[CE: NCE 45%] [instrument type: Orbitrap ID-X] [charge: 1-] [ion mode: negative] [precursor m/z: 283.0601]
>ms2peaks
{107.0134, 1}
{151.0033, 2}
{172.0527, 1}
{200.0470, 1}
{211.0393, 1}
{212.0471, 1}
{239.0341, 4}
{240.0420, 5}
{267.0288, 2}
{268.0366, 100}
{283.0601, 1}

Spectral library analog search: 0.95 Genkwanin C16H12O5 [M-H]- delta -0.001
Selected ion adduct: [M-H]-
What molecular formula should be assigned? C16H12O5
Which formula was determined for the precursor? C16H11O5-
MS2 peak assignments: 268.0366 C15H8O5-, 240.0420 C14H8O4-, 239.0341 C14H7O4-
Which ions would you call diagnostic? 151.0033 = flavonoid A-ring RDA ion (1,3A-)
Name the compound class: Flavonoids / O-methylated flavonoids
To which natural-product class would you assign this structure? Shikimates and Phenylpropanoids; Flavonoids
Best-matching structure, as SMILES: c1(-c2ccc(OC)cc2)cc(=O)c2c(O)cc(O)cc2o1
Compound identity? acacetin
